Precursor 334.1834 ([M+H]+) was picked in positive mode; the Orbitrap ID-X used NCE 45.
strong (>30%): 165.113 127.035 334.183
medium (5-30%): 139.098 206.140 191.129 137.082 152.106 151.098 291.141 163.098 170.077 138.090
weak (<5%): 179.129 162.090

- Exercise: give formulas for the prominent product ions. 206.140 C10H16N5+, 191.129 C10H15N4+, 165.113 C8H13N4+, 139.098 C6H11N4+, 127.035 C7H5F2+
- Determine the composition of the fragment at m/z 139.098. C6H11N4+
- The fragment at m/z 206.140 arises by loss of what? C7H6F2
- Formula: C17H21F2N5
- Putative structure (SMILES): CCNc1nccc(N2CCN(Cc3ccc(F)cc3F)CC2)n1
